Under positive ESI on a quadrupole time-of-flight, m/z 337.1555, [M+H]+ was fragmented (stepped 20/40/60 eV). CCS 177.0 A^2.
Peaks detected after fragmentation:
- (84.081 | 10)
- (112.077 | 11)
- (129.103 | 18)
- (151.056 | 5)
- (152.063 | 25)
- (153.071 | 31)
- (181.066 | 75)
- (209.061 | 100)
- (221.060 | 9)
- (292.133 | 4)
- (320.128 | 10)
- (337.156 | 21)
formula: C20H20N2O3
smiles: NC(=O)C1CCCN(C(=O)Cc2cc3c(ccc4ccccc43)o2)C1
